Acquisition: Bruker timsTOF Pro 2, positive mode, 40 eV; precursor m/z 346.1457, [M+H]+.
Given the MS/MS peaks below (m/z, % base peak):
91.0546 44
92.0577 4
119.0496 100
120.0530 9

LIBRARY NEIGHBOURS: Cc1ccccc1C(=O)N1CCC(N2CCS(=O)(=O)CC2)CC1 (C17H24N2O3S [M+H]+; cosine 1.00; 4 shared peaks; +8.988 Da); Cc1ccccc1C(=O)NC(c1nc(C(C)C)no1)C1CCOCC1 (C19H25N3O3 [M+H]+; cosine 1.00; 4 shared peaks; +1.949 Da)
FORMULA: C19H20FNO4
DIAGNOSTIC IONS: 91.0546 = benzyl/tropylium
SMILES: C(=O)(NCC(Cc1ccc(O)c(F)c1)C(=O)OC)c1ccccc1C
